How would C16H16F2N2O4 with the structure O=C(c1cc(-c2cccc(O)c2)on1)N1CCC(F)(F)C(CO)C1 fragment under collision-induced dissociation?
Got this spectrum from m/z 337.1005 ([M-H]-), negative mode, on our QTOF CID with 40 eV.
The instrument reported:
```text
(66.000,0.12)
(92.027,0.27)
(103.041,0.02)
(117.022,0.81)
(131.038,0.26)
(142.030,0.09)
(158.024,0.05)
(159.033,1.00)
(160.040,0.39)
(186.020,0.15)
```
